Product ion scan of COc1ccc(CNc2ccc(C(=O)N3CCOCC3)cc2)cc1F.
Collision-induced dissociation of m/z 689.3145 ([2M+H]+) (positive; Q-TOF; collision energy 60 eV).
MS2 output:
peak_mz,Intensity,Annotation
258.093,999,C15H13FNO2+
139.056,189,C8H8FO+
114.056,31,C5H8NO2+
CCS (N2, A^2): 248.6
